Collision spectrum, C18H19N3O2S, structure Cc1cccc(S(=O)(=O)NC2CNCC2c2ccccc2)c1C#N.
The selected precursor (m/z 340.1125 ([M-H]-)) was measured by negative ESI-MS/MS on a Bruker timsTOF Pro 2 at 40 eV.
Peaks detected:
116.0503 (100, C8H6N-), 131.0614 (88), 132.0455 (12), 132.0810 (2, C9H10N-), 145.0762 (8, C9H9N2-), 157.0765 (2), 171.0793 (2), 172.0871 (3), 180.0127 (30, C8H6NO2S-), 195.0235 (60, C8H7N2O2S-), 206.0974 (13), 340.1139 (6, C18H18N3O2S-)
